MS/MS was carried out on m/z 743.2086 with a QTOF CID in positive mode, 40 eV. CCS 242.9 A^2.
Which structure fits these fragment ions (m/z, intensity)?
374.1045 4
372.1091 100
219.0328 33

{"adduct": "[2M+H]+", "formula": "C17H17ClF3N3O"}
